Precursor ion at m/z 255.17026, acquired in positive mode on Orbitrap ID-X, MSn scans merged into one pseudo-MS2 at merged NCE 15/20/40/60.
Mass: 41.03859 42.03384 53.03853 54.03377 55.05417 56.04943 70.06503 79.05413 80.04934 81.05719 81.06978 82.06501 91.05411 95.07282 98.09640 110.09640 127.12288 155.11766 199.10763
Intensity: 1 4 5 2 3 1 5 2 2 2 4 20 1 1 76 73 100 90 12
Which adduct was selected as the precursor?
[M+H]+
What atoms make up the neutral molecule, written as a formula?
C13H22N2O3
Which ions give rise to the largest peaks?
199.10763 C9H15N2O3+; 155.11766 C8H15N2O+; 127.12288 C7H15N2+; 110.09640 C7H12N+; 98.09640 C6H12N+; 82.06501 C5H8N+; 70.06503 C4H8N+; 53.03853 C4H5+
Predicted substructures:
lactam, carbamate, piperidine
Which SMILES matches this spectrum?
C1(=O)NCCC12CCCCN2C(=O)OC(C)(C)C
